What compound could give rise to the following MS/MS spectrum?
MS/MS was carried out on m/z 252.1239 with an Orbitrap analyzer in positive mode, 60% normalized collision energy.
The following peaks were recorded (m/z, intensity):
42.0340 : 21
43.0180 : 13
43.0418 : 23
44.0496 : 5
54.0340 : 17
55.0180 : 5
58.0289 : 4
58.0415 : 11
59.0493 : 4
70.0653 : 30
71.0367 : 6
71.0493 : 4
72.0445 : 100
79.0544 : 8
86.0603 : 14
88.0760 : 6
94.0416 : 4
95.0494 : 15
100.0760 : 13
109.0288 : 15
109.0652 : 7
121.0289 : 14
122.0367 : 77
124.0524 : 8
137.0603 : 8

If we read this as [M+H]+, the neutral should be 252.1239 - 1.0073 = 251.1166 Da.
The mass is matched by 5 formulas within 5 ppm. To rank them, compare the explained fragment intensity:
C13H17NO4 +3.4 ppm, 100%
C11H19F2NOS +4.3 ppm, 72%
C10H18FNO5 -1.1 ppm, 64%
C14H13N5 -1.9 ppm, 24%
m/z 122.0367: C7H6O2+ (C13H17NO4); unassigned (C11H19F2NOS).
Of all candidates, C13H17NO4 explains the product ions best (+3.4 ppm, RDBE 6).
Key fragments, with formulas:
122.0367 C7H6O2+, loss of C6H12NO2
121.0289 C7H5O2+, loss of C6H13NO2
109.0288 C6H5O2+, loss of C7H13NO2
95.0494 C6H7O+, loss of C7H11NO3
72.0445 C3H6NO+, loss of C10H12O3
70.0653 C4H8N+, loss of C9H10O4
54.0340 C3H4N+, loss of C10H14O4
43.0418 C2H5N+, loss of C11H13O4
42.0340 C2H4N+, loss of C11H14O4
Proposed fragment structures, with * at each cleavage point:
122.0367 *Oc1ccccc1OC
121.0289 *Oc1ccccc1OC
109.0288 *Oc1ccccc1O*
72.0445 *N1CC(*)(O)C1
The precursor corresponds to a C13H17NO4 species with structure COc1ccccc1OCC(=O)N1CC(C)(O)C1.
